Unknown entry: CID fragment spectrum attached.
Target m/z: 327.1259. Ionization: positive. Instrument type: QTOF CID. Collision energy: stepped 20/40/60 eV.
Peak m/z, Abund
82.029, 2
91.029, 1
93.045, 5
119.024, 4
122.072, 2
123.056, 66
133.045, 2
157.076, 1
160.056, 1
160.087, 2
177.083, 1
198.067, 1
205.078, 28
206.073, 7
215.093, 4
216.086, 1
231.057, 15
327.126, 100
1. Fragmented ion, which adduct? [M+H]+
2. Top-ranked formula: C17H15FN4O2
3. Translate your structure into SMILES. Cc1c(C(=O)Nc2ccc(Oc3cccc(F)c3)nc2)cnn1C
